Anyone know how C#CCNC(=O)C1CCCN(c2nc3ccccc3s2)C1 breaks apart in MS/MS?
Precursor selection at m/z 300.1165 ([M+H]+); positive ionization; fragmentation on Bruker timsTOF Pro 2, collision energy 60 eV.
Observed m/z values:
109.0111:61 / 136.0221:100 (C7H6NS+) / 149.0299:47 /
152.0174:64 / 162.0381:54 (C9H8NS+) / 163.0335:48 (C8H7N2S+) /
175.0331:45 (C9H7N2S+) / 189.0490:78 (C10H9N2S+)
